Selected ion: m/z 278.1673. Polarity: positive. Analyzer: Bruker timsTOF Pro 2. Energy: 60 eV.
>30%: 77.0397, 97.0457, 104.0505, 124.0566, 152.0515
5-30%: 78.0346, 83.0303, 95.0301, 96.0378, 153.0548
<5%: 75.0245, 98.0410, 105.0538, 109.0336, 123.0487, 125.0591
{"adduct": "[M+H]+", "neutral_mass": "277.1590", "formula": "C15H20FN3O", "groups": "amide; secondary amine; aniline nitrogen; benzene ring; piperidine; pyrrolidine; aryl fluoride", "smiles": "CNc1ccc(C(=O)N2CCCC3CNCC32)cc1F"}
